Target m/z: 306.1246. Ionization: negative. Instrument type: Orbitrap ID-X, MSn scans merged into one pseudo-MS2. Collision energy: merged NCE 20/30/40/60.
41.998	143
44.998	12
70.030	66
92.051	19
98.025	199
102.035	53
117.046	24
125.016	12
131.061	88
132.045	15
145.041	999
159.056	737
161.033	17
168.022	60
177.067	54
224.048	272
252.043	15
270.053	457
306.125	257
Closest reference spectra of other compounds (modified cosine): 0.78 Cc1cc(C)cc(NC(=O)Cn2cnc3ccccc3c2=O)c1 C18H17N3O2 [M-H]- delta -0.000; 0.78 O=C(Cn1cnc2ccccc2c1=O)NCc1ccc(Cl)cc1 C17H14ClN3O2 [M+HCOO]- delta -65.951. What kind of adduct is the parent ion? [M-H]-. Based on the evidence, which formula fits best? C18H17N3O2. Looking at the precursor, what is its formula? C18H16N3O2-. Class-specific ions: 41.998 = cyanate. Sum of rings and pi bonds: 12. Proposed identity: N-(2,5-dimethylphenyl)-2-(4-oxo-3(4H)-quinazolinyl)acetamide. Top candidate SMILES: Cc1ccc(C)c(NC(=O)Cn2cnc3ccccc3c2=O)c1.
